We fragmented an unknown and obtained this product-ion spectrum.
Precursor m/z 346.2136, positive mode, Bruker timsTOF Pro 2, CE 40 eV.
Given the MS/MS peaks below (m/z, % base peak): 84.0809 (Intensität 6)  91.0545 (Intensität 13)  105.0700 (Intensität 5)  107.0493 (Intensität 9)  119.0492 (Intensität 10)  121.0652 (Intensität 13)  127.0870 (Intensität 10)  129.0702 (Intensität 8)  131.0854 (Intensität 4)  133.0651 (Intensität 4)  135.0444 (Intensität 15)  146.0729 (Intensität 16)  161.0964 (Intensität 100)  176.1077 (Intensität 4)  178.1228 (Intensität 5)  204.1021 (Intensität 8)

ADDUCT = [M+H]+
FORMULA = C19H27N3O3
SMILES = C1(NC(=O)N2CCC(c3ccc(OC)cc3)C2)CCN(C(C)=O)CC1
